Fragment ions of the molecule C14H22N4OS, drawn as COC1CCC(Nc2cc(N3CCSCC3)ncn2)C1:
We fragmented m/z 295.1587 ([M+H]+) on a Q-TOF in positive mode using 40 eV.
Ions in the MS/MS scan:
123.0675;0.07 | 137.0828;0.07 | 141.0237;0.04 | 153.0484;0.02 | 169.0552;0.18 | 197.0862;1.00 | 263.1336;0.19 | 295.1592;0.12
